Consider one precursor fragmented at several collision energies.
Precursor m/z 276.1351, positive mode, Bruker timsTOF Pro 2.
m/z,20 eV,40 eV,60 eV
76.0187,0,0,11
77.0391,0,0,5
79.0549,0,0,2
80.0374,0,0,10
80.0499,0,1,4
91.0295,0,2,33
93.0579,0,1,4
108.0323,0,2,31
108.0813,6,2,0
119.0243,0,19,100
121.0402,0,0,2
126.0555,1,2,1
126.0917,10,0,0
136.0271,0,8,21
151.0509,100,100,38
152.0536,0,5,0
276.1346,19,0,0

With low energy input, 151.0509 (C7H7N2O2+) is the prominent product ion; with high energy input, 119.0243 (C6H3N2O+) is.
In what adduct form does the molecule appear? [M+H]+. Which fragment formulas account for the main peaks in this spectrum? 151.0509 C7H7N2O2+; 136.0271 C6H4N2O2+; 119.0243 C6H3N2O+; 108.0323 C5H4N2O+; 91.0295 C5H3N2+; 80.0374 C4H4N2+; 76.0187 C5H2N+. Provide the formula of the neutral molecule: C14H17N3O3. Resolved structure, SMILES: C#CC1(O)CCN(C(=O)Nc2ccnc(OC)c2)CC1.
